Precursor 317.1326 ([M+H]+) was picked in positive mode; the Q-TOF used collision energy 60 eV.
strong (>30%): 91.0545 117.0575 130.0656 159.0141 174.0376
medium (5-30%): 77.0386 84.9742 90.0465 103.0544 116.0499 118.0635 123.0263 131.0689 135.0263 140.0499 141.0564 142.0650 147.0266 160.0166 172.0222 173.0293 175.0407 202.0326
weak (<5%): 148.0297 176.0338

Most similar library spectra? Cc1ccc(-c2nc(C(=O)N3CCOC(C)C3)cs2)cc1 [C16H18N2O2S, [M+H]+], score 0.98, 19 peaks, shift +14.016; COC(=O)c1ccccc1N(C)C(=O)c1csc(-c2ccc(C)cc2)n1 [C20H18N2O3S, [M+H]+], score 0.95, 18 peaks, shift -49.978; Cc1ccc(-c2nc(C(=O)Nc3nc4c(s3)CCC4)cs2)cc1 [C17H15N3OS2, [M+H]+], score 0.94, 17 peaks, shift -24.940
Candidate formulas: C9H22ClFN6OS (+1.5 ppm), C17H20N2O2S (+2.5 ppm), C11H23Cl2FN4O (+6.4 ppm), C17H17FN2O3 (+9.5 ppm); 53 CHNOPSFCl formulas within 10 ppm
Elemental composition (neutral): C17H20N2O2S
Peak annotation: 202.0326 C11H8NOS+; 174.0376 C10H8NS+; 173.0293 C10H7NS+; 172.0222 C10H6NS+; 159.0141 C9H5NS+; 91.0545 C7H7+; 90.0465 C7H6+; 77.0386 C6H5+
Substructure-indicative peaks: 77.0386 = phenyl
Resolved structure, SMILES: COCCN(C(=O)c1csc(-c2ccc(C)cc2)n1)C1CC1
Compound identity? N-cyclopropyl-N-(2-methoxyethyl)-2-(4-methylphenyl)-1,3-thiazole-4-carboxamide
